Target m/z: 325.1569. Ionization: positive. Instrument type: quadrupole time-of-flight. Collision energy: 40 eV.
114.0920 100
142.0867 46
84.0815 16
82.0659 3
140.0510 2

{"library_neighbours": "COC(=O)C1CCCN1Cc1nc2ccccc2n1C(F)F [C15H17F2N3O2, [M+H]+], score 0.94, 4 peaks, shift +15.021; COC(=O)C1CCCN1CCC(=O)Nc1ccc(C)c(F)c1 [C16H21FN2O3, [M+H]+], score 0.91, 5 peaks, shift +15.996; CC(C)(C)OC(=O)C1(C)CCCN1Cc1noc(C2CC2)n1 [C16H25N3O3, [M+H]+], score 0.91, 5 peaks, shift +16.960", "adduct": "[M+H]+", "neutral_mass": "324.1485", "candidate_formulas": "C10H25N6O2PS (-0.3 ppm), C16H21FN2O4 (+3.4 ppm), C13H22F6O2 (-8.6 ppm); 43 CHNOPSFCl formulas within 10 ppm", "formula": "C16H21FN2O4", "precursor_ion": "C16H22FN2O4+", "fragments": "142.0867 C7H12NO2+; 114.0920 C6H12NO+; 84.0815 C5H10N+", "rdbe": "7", "smiles": "COC(=O)C1CCCN1CCC(=O)Nc1ccc(OC)c(F)c1"}
